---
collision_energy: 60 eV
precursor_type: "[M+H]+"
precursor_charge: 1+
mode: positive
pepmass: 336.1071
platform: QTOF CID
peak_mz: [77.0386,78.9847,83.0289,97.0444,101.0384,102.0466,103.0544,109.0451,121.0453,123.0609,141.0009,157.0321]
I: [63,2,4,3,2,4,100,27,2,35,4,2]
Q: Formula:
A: C17H18FNO3S
Q: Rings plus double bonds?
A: 9
Q: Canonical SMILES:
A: O=C(CCc1cccc(F)c1)NCCS(=O)(=O)c1ccccc1
